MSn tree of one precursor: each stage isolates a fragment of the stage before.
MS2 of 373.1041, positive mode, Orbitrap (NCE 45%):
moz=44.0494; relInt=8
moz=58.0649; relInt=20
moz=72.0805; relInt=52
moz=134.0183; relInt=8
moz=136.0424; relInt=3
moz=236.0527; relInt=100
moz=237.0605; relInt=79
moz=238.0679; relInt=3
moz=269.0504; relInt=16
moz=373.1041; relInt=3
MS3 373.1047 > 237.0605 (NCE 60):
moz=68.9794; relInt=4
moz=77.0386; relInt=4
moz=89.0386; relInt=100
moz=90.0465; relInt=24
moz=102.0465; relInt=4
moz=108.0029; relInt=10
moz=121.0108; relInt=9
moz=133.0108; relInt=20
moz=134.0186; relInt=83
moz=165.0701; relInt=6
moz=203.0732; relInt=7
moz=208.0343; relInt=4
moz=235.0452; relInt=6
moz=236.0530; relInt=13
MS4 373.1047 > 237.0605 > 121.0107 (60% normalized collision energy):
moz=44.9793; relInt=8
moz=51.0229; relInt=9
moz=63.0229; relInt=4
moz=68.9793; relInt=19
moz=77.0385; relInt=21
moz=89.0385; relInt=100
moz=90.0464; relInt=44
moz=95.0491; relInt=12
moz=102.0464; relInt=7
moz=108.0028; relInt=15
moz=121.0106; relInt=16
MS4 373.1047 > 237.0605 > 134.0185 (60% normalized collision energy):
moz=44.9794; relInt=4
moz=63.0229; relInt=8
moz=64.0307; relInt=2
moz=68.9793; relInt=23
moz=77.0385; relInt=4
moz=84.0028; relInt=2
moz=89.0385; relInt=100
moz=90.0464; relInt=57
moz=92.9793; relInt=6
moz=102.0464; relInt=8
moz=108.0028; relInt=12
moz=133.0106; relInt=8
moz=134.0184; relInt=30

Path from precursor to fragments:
C19H21N2O2S2+ -(C4H10NO2S)-> C15H11NS+
adduct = [M+H]+
formula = C19H20N2O2S2
name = N,N-diethyl-3-(2-phenyl-1,3-thiazol-4-yl)benzenesulfonamide
smiles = CCN(CC)S(=O)(=O)c1cccc(-c2csc(-c3ccccc3)n2)c1
